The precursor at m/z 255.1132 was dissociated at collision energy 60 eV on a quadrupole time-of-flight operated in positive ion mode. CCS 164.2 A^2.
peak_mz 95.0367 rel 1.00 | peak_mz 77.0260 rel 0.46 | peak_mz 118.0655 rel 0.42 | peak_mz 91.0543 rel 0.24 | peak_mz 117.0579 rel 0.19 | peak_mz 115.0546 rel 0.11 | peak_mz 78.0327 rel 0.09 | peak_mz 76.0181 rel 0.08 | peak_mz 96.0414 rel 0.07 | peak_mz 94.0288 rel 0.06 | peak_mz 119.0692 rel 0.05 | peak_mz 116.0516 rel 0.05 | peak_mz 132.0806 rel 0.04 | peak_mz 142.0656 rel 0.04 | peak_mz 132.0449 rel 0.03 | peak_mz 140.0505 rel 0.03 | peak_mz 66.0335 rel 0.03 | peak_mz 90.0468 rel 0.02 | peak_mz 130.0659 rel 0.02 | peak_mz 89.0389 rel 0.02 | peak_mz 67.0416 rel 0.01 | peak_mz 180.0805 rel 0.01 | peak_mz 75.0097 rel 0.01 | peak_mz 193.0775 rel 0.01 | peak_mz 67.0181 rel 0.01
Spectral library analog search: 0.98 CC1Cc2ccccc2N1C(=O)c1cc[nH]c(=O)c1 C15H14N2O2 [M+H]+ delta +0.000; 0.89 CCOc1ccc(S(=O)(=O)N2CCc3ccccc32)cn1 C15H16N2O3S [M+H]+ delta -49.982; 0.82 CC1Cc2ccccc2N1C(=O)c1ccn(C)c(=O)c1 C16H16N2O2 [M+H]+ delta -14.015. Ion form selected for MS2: [M+H]+. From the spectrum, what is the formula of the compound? C15H14N2O2. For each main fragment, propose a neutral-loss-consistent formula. 118.0655 C8H8N+; 117.0579 C8H7N+; 115.0546 C9H7+; 95.0367 C5H5NO+; 94.0288 C5H4NO+; 91.0543 C7H7+; 77.0260 C5H3N+; 76.0181 C5H2N+. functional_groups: amide; benzene ring; pyridine. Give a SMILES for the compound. CC1CN(C(=O)c2cc[nH]c(=O)c2)c2ccccc21.
